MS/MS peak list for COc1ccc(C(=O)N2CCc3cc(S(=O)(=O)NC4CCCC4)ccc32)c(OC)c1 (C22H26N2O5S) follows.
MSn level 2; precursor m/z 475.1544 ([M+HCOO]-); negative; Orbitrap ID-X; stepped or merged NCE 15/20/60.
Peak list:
major (above 30% of base peak):
63.9622 181.0206 429.1487
moderate (5-30%):
44.9978 64.9700 136.0016 146.0281 149.0244 263.0867 264.0941 279.1183 429.0768
minor (below 5%):
133.0534 211.0550
